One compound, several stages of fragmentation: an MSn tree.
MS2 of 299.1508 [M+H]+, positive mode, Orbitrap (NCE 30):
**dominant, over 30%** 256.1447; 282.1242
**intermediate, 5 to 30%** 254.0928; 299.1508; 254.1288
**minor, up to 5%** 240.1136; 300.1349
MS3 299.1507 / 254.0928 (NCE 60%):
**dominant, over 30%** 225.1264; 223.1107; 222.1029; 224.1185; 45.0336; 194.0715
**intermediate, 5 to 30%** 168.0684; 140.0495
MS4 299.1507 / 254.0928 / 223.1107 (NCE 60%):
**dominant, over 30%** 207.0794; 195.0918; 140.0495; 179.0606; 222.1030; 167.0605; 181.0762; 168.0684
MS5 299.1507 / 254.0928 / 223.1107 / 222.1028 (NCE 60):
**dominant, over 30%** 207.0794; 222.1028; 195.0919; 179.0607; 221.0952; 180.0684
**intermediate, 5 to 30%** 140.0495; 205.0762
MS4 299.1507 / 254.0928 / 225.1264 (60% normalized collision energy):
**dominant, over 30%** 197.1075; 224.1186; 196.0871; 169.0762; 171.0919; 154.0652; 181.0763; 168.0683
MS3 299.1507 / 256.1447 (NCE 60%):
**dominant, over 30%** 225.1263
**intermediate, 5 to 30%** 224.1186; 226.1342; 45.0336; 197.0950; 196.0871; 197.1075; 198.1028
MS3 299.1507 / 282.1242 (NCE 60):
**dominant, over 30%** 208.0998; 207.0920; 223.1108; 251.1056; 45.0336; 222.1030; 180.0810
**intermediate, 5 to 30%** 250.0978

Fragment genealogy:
C16H19N4O2+, minus C2H7N gives C14H12N3O2+
C16H19N4O2+, minus CHNO gives C15H18N3O+
C16H19N4O2+, minus H3N gives C16H16N3O2+
- Which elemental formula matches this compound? C16H18N4O2
- In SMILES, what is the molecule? COCc1cncc(-c2cnc3c(c2)CCCN3C(N)=O)c1
- So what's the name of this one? 6-)5-(methoxymethyl)pyridin-3-yl(-3,4-dihydro-2H-1,8-naphthyridine-1-carboxamide
